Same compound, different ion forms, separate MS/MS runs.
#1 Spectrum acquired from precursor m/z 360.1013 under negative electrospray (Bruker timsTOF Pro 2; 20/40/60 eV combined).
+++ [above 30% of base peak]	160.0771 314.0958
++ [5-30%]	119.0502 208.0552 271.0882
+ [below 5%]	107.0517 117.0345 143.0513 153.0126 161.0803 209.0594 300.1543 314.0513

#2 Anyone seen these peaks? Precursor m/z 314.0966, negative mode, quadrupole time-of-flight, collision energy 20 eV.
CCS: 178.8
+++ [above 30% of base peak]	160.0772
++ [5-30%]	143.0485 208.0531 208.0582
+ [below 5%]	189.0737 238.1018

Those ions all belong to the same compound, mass 315.1031 from 360.1013 as [M+HCOO]-, 315.1039 from 314.0966 as [M-H]-.
What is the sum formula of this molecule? C16H17N3O2S. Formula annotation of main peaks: from the [M-H]- precursor, 160.0772 C10H10NO-, 143.0485 C10H7O-. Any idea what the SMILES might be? Cc1cnc(CNC(=O)NC(C)c2cc3ccccc3o2)s1.
